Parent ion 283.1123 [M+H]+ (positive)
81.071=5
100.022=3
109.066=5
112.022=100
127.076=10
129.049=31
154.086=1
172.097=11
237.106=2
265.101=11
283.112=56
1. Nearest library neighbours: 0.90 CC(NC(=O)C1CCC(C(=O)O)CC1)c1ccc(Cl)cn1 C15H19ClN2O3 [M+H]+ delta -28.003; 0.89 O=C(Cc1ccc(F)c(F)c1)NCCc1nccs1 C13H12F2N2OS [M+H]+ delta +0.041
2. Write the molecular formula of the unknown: C13H18N2O3S
3. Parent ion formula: C13H19N2O3S+
4. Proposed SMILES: O=C(O)C1CCC(C(=O)NCCc2nccs2)CC1
5. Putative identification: (1r,4r)-4-{[2-(1,3-thiazol-2-yl)ethyl]carbamoyl}cyclohexane-1-carboxylic acid
6. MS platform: Bruker timsTOF Pro 2
7. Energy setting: 20 eV
8. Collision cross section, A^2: 169.9
